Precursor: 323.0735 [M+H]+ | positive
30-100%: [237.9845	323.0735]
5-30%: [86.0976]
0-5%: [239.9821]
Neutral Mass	322.0655
Candidate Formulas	C14H15ClN4OS (+2.2 ppm), C16H12F2O5 (+2.9 ppm), C19H12ClFN2 (-3.4 ppm), C17H13F3OS (+7.2 ppm), C15H16ClN2O2P (+7.5 ppm); 90 CHNOPSFCl formulas within 10 ppm
Formula	C14H15ClN4OS
Precursor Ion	C14H16ClN4OS+
Rdbe	9
Smiles	C1CCCN(C(=O)Nc2cnc(-c3ccc(Cl)s3)nc2)C1
Instrument	Bruker timsTOF Pro 2
Collision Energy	20 eV
Ccs	179.2
